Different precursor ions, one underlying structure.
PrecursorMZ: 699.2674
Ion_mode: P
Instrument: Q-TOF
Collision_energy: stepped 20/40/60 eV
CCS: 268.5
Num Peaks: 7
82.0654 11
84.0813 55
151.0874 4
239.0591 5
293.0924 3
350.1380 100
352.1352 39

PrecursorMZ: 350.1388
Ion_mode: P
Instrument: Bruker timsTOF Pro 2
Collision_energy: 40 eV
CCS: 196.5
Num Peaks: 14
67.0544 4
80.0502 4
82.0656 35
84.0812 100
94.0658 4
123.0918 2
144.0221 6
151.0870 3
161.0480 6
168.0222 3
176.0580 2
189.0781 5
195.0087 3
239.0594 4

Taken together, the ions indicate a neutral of 349.1301 from 699.2674 as [2M+H]+, 349.1315 from 350.1388 as [M+H]+.
Best-fit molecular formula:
C16H20ClN5O2
What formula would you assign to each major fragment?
from the [M+H]+ precursor, 168.0222 C8H7ClNO+; 144.0221 C6H7ClNO+; 84.0812 C5H10N+; 82.0656 C5H8N+; 67.0544 C5H7+
Identified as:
N-(3-chloro-2-ethoxyphenyl)-1-(piperidin-4-yl)-1H-1,2,3-triazole-4-carboxamide
Structure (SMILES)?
CCOc1c(Cl)cccc1NC(=O)c1cn(C2CCNCC2)nn1
